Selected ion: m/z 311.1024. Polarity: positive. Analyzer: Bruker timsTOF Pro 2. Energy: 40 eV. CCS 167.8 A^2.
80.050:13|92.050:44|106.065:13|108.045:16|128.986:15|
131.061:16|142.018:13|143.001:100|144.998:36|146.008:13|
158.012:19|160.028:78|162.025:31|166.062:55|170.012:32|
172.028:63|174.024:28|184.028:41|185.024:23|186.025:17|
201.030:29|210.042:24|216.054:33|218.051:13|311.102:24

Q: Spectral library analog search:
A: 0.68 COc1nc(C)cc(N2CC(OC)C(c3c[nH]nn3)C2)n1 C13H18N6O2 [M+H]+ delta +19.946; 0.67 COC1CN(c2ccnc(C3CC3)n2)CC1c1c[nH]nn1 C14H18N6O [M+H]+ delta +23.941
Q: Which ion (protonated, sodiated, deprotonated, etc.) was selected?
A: [M+H]+
Q: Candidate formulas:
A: C12H15ClN6O2 (+2.0 ppm), C7H15ClF4N6O (+6.2 ppm), C9H15FN4O7 (+8.5 ppm), C10H14ClF3N6 (+9.9 ppm); 61 CHNOPSFCl formulas within 10 ppm
Q: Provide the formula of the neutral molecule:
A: C12H15ClN6O2
Q: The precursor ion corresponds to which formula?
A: C12H16ClN6O2+
Q: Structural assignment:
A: COc1ncc(Cl)c(N2CC(OC)C(c3c[nH]nn3)C2)n1
